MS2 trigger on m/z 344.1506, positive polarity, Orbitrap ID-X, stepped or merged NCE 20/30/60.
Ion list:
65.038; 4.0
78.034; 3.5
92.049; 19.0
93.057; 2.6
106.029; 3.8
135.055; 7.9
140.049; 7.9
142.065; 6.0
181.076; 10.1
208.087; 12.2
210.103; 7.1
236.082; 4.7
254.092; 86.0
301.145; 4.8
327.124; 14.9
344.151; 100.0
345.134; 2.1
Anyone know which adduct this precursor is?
[M+H]+
MolecularFormula:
C20H17N5O
Identity:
7-methyl-5-phenyl-N-(pyridin-3-ylmethyl)pyrazolo[1,5-a]pyrimidine-2-carboxamide
Identify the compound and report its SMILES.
Cc1cc(-c2ccccc2)nc2cc(C(=O)NCc3cccnc3)nn12
